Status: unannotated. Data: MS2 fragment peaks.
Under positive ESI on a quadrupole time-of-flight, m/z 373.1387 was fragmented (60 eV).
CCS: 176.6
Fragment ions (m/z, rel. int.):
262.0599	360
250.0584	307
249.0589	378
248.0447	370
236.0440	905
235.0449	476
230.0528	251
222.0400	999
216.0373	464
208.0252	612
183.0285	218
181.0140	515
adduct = [M+H]+
formula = C18H15F3N6
smiles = N#Cc1cnc2c(F)c(F)c(F)cc2c1N1CCC(Cn2ccnn2)CC1
name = 6,7,8-trifluoro-4-{4-[(1H-1,2,3-triazol-1-yl)methyl]piperidin-1-yl}quinoline-3-carbonitrile
